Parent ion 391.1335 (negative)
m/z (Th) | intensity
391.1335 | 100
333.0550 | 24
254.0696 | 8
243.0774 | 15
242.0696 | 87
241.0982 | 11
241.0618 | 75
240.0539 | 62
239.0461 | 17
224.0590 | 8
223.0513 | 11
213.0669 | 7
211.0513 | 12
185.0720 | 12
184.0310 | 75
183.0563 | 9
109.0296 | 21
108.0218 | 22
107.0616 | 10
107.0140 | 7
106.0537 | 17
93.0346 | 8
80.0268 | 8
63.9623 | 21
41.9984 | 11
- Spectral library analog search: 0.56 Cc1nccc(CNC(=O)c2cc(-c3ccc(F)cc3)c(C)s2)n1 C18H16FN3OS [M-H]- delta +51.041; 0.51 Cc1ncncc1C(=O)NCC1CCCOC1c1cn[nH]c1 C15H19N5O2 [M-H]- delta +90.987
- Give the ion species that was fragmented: [M-H]-
- Molecular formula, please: C19H24N2O5S
- Ion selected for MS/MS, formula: C19H23N2O5S-
- How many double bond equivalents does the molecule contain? 9
- Proposed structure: N(C(=O)c1ccc(OCCC)c(OCC)c1)c1cccc(NS(C)(=O)=O)c1
- Instrument: Orbitrap ID-X, MSn scans merged into one pseudo-MS2
- Which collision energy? merged NCE 20/40/45/60
